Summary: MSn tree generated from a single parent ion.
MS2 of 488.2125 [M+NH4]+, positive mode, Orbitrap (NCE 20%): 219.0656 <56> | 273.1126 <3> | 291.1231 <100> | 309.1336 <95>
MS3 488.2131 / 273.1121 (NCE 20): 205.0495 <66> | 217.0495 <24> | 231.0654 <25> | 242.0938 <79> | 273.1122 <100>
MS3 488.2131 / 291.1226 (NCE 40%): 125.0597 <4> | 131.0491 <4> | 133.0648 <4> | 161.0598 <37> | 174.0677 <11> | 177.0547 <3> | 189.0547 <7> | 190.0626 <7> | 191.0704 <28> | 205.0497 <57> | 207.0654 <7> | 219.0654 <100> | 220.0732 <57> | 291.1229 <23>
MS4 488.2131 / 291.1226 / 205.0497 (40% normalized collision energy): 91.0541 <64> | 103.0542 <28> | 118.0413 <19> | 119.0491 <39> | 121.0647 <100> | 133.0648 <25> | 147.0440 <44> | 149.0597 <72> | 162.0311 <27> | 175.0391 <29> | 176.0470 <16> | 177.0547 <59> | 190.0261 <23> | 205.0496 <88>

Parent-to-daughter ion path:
C22H34NO11+, minus C6H17NO7 gives C16H17O4+
C22H34NO11+, minus C6H15NO6 gives C16H19O5+, minus C5H10O gives C11H9O4+
{"formula": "C22H30O11", "class": "Fatty Acyls / Fatty acyl glycosides", "smiles": "COc1cc2oc(=O)ccc2c(OC)c1CC(O)C(C)(C)OC1OC(CO)C(O)C(O)C1O", "reported_from": "Toddalia asiatica"}
